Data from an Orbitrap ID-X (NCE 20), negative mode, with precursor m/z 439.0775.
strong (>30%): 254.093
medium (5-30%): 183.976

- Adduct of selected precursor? [M-H]-
- Determine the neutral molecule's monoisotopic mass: 440.0848
- Provide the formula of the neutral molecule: C21H21BrN4O2
- Exercise: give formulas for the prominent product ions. 254.093 C14H12N3O2-, 183.976 C7H7BrN-
- Identify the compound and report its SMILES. CN(CC(=O)Nc1ccc(Br)cc1C)C(=O)c1cc(Cc2ccccc2)[nH]n1
